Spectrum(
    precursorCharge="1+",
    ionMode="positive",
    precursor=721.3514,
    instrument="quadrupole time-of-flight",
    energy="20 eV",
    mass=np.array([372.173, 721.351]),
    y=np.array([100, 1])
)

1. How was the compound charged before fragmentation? [2M+Na]+
2. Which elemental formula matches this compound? C18H27N3O2S
